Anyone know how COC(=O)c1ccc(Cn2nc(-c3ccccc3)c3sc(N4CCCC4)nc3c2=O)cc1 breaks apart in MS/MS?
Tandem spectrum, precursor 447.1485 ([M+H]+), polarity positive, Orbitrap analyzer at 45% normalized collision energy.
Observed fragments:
447.1476,16% = C24H23N4O3S+
415.1218,4% = C23H19N4O2S+
298.0879,10%
297.0800,8% = C15H13N4OS+
284.0847,3%
270.0558,4%
149.0592,100% = C9H9O2+
121.0642,21% = C8H9O+
